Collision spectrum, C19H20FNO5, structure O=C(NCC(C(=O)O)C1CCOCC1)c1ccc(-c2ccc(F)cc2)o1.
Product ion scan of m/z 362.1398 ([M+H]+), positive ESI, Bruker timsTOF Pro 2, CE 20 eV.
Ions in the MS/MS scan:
(344.130, 100)
(139.076, 59)
(189.036, 30)
(95.049, 25)
(218.062, 22)
(362.141, 10)
(206.062, 10)
(95.086, 6)
(316.135, 2)
Collision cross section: 186.9
